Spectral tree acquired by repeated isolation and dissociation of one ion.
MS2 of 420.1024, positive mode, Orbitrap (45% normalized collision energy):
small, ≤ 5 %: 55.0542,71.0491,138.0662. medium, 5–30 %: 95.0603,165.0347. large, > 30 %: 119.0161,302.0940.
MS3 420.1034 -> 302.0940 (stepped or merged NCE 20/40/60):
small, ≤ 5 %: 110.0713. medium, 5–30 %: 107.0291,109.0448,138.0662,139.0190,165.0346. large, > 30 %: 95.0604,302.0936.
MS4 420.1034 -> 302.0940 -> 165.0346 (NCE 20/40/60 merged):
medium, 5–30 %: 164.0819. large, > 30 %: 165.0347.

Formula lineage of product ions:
C19H19FN3O5S+ -(C4H6O2S)-> C15H13FN3O3+ -(C6H7N3O)-> C9H6FO2+
Q: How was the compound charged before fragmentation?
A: [M+H]+
Q: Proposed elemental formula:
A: C19H18FN3O5S
Q: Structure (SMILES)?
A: Cc1nn(C2CCS(=O)(=O)C2)c(C)c1NC(=O)c1cc(=O)c2ccc(F)cc2o1
